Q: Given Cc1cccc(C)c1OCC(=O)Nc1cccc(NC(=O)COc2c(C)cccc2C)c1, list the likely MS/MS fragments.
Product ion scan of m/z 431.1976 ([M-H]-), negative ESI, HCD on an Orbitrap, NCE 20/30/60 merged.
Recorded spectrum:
121.065|100%
132.044|3%
147.055|3%
251.117|13%
270.112|5%
315.185|5%
373.190|23%
431.196|11%
